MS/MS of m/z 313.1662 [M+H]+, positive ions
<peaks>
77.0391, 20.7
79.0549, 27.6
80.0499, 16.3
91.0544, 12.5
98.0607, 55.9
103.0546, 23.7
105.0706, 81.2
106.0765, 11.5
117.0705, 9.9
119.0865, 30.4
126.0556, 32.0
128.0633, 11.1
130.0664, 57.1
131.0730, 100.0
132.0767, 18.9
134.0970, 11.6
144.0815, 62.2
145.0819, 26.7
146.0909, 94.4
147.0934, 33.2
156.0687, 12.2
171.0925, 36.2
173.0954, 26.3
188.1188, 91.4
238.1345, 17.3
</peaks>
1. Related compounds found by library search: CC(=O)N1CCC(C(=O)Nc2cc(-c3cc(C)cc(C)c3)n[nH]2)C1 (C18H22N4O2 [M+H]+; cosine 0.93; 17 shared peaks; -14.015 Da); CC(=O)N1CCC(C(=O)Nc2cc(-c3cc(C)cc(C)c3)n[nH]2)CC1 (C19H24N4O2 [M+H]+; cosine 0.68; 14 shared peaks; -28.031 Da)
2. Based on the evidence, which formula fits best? C17H20N4O2
3. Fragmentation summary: 188.1188 C11H14N3+; 171.0925 C11H11N2+; 126.0556 C6H8NO2+; 105.0706 C8H9+; 98.0607 C5H8NO+
4. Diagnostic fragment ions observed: 77.0391 = phenyl
5. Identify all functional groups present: amide, lactam, benzene ring, pyrazole
6. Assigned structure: Cc1cc(C)cc(-c2cc(NC(=O)C3CCNC(=O)C3)[nH]n2)c1
7. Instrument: Bruker timsTOF Pro 2
8. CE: 60 eV
9. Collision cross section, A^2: 181.8
